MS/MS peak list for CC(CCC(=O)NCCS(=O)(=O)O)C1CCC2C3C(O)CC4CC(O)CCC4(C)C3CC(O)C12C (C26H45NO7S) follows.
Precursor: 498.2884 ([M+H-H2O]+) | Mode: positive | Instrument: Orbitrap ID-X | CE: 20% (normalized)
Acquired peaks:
126.021 ... 54 C2H8NO3S+, 337.253 ... 100 C24H33O+, 462.270 ... 86 C26H40NO4S+
